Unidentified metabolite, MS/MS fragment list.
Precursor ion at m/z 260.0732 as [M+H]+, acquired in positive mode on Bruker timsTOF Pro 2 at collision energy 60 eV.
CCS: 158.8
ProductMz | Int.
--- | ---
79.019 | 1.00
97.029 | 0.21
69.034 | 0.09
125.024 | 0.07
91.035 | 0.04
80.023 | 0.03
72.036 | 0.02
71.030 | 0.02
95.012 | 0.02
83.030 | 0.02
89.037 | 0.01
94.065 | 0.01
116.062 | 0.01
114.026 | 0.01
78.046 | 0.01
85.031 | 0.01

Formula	C11H11F2NO4
Smiles	CC1(C(=O)NCc2ccc(C(=O)O)o2)CC1(F)F
Name	5-{[(2,2-difluoro-1-methylcyclopropyl)formamido]methyl}furan-2-carboxylic acid
